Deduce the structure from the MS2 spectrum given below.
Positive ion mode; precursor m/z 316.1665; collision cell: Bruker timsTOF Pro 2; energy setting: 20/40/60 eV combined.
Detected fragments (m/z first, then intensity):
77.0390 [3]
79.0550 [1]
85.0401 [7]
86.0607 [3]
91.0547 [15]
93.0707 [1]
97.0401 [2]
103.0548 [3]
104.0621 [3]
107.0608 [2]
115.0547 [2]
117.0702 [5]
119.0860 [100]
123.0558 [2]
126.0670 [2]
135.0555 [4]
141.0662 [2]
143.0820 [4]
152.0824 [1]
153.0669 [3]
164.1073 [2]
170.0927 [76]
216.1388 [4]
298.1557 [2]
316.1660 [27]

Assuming [M+H]+, subtracting the adduct gives 316.1665 - 1.0073 = 315.1592 Da for the neutral.
A 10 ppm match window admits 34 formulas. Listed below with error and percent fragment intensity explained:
C14H22FN3O4 -0.7 ppm, 98%
C17H21N3O3 +3.0 ppm, 100%
C12H22ClN7O +5.7 ppm, 98%
C11H22N7O2P +6.2 ppm, 100%
C10H18FN9O2 +7.9 ppm, 100%
Fragment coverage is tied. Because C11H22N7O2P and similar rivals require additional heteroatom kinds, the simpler C17H21N3O3 is chosen (+3.0 ppm; RDBE 9).
Observed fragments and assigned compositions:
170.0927 C7H12N3O2+, loss of C10H10O
143.0820 C6H11N2O2+, loss of C11H11NO
135.0555 C7H7N2O+, loss of C10H15NO2
119.0860 C9H11+, loss of C8H11N3O3
117.0702 C9H9+, loss of C8H13N3O3
91.0547 C7H7+, loss of C10H15N3O3; benzyl/tropylium
85.0401 C3H5N2O+, loss of C14H17NO2
Substructures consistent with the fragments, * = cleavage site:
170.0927 *NC1COCC1Oc1cn[nH]c1
143.0820 *COCC(*)Oc1cn[nH]c1
119.0860 *Cc1cc(C)ccc1C
117.0702 *Cc1cc(C)ccc1C
Compound: 2-(2,5-dimethylphenyl)-N-[(3S,4S)-4-(1H-pyrazol-4-yloxy)oxolan-3-yl]acetamide. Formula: C17H21N3O3. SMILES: Cc1ccc(C)c(CC(=O)NC2COCC2Oc2cn[nH]c2)c1.
